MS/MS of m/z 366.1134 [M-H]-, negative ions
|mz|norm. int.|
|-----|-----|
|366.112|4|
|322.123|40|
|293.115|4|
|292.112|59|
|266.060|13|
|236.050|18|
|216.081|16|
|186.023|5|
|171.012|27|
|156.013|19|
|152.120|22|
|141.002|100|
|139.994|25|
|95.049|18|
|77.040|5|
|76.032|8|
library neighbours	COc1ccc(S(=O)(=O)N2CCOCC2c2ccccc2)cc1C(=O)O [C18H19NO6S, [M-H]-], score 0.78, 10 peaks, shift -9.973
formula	C16H21N3O5S
fragments	322.123 C15H20N3O3S-; 292.112 C14H18N3O2S-; 171.012 C7H7O3S-; 141.002 C6H5O2S-; 139.994 C4H2N3OS-
smiles	CC(CC)n1nc(NS(=O)(=O)c2ccc(OC)c(C(=O)O)c2)cc1C
name	5-{[1-(butan-2-yl)-5-methyl-1H-pyrazol-3-yl]sulfamoyl}-2-methoxybenzoic acid
instrument	Bruker timsTOF Pro 2
collision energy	20/40/60 eV combined
ccs	177.3
